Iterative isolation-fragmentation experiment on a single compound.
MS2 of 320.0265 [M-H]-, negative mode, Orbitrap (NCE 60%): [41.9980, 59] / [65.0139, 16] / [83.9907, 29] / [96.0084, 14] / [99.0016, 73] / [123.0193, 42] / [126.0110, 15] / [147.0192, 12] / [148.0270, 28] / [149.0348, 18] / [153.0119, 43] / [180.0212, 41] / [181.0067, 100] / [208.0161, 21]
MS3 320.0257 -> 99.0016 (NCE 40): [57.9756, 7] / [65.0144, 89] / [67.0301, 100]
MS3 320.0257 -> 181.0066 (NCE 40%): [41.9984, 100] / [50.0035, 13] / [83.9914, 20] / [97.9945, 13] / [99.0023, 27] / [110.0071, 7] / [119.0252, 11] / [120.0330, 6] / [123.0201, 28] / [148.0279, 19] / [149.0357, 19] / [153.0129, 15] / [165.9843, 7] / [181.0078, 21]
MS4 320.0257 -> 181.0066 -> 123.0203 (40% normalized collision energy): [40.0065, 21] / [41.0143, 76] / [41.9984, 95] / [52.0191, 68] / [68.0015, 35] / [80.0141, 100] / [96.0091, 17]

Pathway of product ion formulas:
C14H11ClN3O2S- -(C11H8ClNO2)-> C3H3N2S-
Question: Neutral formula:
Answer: C14H12ClN3O2S
Question: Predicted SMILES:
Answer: O=C(Nc1nccs1)C1CC(=O)N(c2cccc(Cl)c2)C1
